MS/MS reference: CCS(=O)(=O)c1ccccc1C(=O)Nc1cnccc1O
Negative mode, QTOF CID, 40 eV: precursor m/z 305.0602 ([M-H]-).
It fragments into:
+++ [30-100%]: 109.0403 [C5H5N2O-], 135.0202 [C6H3N2O2-]
++ [5-30%]: 103.0547, 108.0326 [C5H4N2O-], 195.0118 [C9H7O3S-]
+ [0-5%]: 93.0011 [C2H5O2S-], 141.0018 [C6H5O2S-], 208.0638
CCS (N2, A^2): 165.9
